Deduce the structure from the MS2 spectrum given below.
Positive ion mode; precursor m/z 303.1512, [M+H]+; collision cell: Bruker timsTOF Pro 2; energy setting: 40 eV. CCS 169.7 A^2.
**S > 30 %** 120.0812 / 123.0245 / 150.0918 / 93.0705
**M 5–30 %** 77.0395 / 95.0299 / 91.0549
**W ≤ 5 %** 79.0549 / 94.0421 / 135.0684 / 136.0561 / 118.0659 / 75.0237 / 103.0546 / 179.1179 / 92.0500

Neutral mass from [M+H]+: 303.1512 - 1.0073 = 302.1439 Da.
32 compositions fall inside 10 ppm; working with C17H19FN2O2 (+2.9 ppm; RDBE 9).
Peak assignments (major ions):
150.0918 C9H12NO+, loss of C8H8FNO
123.0245 C7H4FO+, loss of C10H16N2O
120.0812 C8H10N+, loss of C9H10FNO2
95.0299 C6H4F+, loss of C11H16N2O2
Give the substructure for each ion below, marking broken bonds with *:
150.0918 *Cc1ncc(C)c(OC)c1C
123.0245 *C(=O)c1ccccc1F
120.0812 *Cc1ncc(C)c(*)c1C
95.0299 *c1ccccc1F
On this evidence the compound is 2-fluoro-N-[(4-methoxy-3,5-dimethylpyridin-2-yl)methyl]-N-methylbenzamide (C17H19FN2O2), SMILES COc1c(C)cnc(CN(C)C(=O)c2ccccc2F)c1C.
